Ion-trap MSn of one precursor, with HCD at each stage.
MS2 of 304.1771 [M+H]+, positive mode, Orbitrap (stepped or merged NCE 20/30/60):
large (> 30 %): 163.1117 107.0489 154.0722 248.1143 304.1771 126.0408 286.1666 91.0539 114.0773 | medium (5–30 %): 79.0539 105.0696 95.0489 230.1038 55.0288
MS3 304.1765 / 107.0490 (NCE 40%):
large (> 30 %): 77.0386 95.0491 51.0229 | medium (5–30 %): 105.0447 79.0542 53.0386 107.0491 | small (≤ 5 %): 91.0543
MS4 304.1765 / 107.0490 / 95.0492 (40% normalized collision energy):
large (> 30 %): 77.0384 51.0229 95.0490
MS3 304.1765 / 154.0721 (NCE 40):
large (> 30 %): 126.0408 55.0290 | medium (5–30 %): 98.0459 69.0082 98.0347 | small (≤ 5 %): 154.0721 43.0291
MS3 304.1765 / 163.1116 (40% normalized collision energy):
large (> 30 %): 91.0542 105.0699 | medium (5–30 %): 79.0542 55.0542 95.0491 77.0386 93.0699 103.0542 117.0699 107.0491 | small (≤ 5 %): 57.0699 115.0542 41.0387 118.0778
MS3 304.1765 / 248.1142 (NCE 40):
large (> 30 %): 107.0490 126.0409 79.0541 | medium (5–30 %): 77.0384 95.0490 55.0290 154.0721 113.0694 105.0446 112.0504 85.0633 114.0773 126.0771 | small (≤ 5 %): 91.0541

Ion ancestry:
C15H22N5O2+, minus C8H15N5O gives C7H7O+, minus C gives C6H7O+
C15H22N5O2+, minus C10H14O gives C5H8N5O+
C15H22N5O2+, minus C4H7N5O gives C11H15O+
C15H22N5O2+, minus C4H8 gives C11H14N5O2+
1. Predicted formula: C15H21N5O2
2. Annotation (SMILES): CCC(C)c1ccc(OCC(=O)Nc2nnn(CC)n2)cc1
3. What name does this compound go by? 2-[4-(butan-2-yl)phenoxy]-N-(2-ethyl-2H-tetrazol-5-yl)acetamide
